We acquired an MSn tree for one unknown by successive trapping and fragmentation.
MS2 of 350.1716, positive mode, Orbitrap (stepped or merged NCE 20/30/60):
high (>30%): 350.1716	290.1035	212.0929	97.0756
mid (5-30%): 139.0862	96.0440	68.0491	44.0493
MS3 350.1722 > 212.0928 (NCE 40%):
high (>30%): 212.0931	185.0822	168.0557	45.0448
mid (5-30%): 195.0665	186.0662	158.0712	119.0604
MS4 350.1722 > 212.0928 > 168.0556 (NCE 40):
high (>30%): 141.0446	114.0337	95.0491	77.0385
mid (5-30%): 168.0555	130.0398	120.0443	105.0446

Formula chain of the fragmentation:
C18H20N7O+ -(C7H10N2O)-> C11H10N5+ -(CH4N2)-> C10H6N3+
{"adduct": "[M+H]+", "formula": "C18H19N7O", "smiles": "c1cccc(-n2ncc3c(N4CC5(CC(=O)NCCN5)C4)ncnc32)c1"}
